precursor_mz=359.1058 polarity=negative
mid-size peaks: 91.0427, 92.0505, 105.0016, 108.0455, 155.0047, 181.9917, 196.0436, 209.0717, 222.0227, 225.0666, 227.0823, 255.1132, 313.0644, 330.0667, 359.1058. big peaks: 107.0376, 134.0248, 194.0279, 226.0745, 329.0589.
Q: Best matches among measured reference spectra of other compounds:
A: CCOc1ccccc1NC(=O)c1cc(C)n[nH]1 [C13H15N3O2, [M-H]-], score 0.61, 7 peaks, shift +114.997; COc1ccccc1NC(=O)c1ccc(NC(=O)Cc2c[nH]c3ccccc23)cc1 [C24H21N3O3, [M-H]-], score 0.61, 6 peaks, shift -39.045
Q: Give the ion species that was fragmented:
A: [M-H]-
Q: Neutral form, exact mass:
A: 360.1144
Q: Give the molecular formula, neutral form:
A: C18H20N2O4S
Q: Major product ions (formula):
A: 329.0589 C16H13N2O4S-; 226.0745 C13H10N2O2-; 209.0717 C13H9N2O-; 194.0279 C9H8NO2S-; 134.0248 C7H4NO2-; 108.0455 C6H6NO-; 107.0376 C6H5NO-; 92.0505 C6H6N-
Q: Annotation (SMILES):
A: c1ccc(NS(=O)(=O)C2CC2)c(C(=O)Nc2ccccc2OCC)c1
Q: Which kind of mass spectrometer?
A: Orbitrap ID-X
Q: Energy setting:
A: 45% (normalized)
